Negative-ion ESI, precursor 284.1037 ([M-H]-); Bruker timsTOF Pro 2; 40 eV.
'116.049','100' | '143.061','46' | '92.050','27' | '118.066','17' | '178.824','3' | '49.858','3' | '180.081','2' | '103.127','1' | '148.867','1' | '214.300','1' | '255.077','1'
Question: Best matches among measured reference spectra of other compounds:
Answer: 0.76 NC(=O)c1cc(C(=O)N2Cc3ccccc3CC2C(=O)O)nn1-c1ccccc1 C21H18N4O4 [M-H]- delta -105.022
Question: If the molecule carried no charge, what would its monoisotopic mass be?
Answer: 285.1113
Question: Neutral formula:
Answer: C15H15N3O3
Question: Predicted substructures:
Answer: carboxylic acid, amide, benzene ring, pyrazole
Question: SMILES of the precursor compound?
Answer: O=C(NC1CC(C(=O)O)C1)c1cnn(-c2ccccc2)c1
